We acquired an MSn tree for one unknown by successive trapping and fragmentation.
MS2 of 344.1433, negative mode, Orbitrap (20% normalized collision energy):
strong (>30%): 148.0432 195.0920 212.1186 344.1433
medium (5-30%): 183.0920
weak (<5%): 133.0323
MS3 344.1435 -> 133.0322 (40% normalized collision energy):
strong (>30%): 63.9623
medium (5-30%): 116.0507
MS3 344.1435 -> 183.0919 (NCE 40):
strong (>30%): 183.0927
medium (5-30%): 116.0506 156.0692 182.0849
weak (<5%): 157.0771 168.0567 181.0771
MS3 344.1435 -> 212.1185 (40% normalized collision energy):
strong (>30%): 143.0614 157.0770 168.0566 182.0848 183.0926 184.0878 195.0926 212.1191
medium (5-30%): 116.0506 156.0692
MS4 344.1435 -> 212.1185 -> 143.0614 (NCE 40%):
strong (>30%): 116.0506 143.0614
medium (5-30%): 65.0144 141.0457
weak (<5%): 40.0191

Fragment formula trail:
C18H22N3O2S- -(C13H13N3)-> C5H9O2S-
C18H22N3O2S- -(C6H11NO2S)-> C12H11N2-
C18H22N3O2S- -(C5H8O2S)-> C13H14N3- -(C4H7N)-> C9H7N2-
So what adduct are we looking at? [M-H]-. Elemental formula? C18H23N3O2S. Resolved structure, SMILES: O=S(=O)(CCC1CC1)N1CCCC1c1ncc(-c2ccccc2)[nH]1.
